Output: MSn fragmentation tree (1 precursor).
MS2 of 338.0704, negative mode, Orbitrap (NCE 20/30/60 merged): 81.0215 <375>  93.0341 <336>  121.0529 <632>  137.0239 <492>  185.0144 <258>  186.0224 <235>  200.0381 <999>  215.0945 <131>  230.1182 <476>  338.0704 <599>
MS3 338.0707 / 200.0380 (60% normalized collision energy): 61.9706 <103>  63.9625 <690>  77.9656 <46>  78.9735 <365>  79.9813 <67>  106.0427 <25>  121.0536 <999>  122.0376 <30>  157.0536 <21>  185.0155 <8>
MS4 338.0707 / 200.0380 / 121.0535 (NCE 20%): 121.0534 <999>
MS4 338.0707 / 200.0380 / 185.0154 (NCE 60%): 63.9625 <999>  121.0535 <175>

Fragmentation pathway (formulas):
C15H16NO6S-, minus C7H6O3 gives C8H10NO3S-, minus CH3O2S gives C7H7NO-
C15H16NO6S-, minus C7H6O3 gives C8H10NO3S-, minus CH3 gives C7H7NO3S-
{"adduct": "[M-H]-", "formula": "C15H17NO6S", "smiles": "COc1ccc(S(=O)(=O)NCc2cc(C(=O)O)c(C)o2)cc1C"}
